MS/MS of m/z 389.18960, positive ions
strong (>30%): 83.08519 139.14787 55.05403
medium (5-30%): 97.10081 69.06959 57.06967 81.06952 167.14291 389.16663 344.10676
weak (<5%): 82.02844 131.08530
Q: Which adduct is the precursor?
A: [M+H]+
Q: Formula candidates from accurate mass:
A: C21H28N2O3S (+0.7 ppm), C18H26F2N2O5 (+3.5 ppm), C20H33ClO3S (-4.0 ppm); 48 CHNOPSFCl formulas within 5 ppm
Q: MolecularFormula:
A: C21H28N2O3S
Q: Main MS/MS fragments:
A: 167.14291 C11H19O+; 139.14787 C10H19+; 97.10081 C7H13+; 83.08519 C6H11+; 81.06952 C6H9+; 69.06959 C5H9+; 57.06967 C4H9+; 55.05403 C4H7+
Q: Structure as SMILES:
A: CCCCC1CCC(C(=O)NNS(=O)(=O)c2ccc3ccccc3c2)CC1
Q: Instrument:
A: Orbitrap ID-X
Q: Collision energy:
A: NCE 15/20/30/60 merged
